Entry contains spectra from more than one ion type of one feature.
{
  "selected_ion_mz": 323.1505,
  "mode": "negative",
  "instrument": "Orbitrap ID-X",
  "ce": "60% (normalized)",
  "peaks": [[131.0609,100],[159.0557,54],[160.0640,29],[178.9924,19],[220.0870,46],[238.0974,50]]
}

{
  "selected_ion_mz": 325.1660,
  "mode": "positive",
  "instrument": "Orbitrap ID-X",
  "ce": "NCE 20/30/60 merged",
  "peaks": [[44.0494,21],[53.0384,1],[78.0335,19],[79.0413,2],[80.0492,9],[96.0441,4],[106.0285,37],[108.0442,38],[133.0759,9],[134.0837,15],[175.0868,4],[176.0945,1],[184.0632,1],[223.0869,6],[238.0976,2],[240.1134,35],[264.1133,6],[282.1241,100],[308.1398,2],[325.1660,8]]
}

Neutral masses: 324.1578 from 323.1505 as [M-H]-, 324.1587 from 325.1660 as [M+H]+.
Formula	C18H20N4O2
Fragments	from the [M+H]+ precursor, 282.1241 C16H16N3O2+, 240.1134 C14H14N3O+, 108.0442 C6H6NO+, 106.0285 C6H4NO+, 44.0494 C2H6N+
Smiles	CC(N)CC(=O)Nc1ccc2c(c1)CCN2C(=O)c1cccnc1
